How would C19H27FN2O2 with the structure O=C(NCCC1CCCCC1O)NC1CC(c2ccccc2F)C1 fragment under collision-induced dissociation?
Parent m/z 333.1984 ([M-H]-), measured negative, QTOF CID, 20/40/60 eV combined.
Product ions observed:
HIGH (>30%): m/z 140.108 [C8H14NO-], 142.124 [C8H16NO-], 333.198 [C19H26FN2O2-]
MID (5-30%): m/z 125.096 [C8H13O-], 168.103 [C9H14NO2-]
CCS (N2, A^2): 185.6
